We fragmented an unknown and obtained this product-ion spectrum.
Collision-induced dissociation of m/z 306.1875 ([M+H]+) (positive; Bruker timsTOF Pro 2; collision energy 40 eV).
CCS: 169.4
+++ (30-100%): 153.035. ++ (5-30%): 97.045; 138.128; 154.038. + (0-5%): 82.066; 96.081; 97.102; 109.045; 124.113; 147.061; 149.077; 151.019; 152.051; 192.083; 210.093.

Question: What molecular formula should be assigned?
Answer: C18H24FNO2
Question: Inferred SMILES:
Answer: CC1CCC(N(Cc2ccc(F)cc2C(=O)O)C2CC2)CC1
